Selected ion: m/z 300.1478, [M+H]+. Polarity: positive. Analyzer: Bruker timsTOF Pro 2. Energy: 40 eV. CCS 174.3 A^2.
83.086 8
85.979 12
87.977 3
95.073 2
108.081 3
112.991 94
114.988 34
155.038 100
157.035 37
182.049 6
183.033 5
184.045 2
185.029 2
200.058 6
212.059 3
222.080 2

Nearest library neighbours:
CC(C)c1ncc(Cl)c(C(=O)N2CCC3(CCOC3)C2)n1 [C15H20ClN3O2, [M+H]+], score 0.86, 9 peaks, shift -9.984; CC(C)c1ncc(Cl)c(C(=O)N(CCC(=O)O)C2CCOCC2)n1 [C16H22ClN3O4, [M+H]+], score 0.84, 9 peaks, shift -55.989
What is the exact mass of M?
299.1401
Possible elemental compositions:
C14H22ClN3O2 (+1.6 ppm), C13H27Cl2NO2 (-4.5 ppm), C12H26FNO2S2 (+5.4 ppm); 27 CHNOPSFCl formulas within 10 ppm
Give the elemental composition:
C14H22ClN3O2
If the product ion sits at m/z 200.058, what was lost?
C6H12O
What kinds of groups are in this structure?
amide; alcohol; pyrimidine; aryl chloride
What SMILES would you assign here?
CC(C)CC(O)CNC(=O)c1nc(C(C)C)ncc1Cl
